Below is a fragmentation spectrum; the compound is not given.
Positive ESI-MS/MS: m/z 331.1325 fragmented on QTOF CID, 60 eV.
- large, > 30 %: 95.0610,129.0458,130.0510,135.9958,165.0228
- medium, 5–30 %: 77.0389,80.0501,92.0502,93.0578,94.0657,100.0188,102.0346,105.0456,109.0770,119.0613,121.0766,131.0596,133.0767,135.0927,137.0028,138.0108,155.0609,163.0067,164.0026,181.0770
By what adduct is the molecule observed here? [M+H]+
Assigned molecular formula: C17H19ClN4O
Suggested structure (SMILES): COCC1CN(c2ccc(C#N)c(Cl)c2)CC1c1cnn(C)c1
